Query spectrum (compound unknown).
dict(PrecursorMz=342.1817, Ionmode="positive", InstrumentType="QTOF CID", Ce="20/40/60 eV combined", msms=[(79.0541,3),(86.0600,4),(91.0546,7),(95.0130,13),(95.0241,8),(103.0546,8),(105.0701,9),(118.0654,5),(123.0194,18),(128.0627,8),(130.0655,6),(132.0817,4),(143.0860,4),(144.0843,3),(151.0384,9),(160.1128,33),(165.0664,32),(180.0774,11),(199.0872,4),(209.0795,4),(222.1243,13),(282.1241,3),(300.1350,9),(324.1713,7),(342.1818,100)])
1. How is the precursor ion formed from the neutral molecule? [M+H]+
2. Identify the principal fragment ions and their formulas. 222.1243 C11H16N3O2+, 165.0664 C8H9N2O2+, 160.1128 C11H14N+, 123.0194 C5H3N2O2+, 95.0130 C5H3O2+
3. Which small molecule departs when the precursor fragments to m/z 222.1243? C8H8O
4. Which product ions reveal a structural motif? 91.0546 = benzyl/tropylium
5. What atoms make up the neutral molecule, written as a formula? C19H23N3O3
6. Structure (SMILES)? c1ccc(C2CN(C(=O)c3ccc(=O)n(CCC)n3)CC(C)O2)cc1
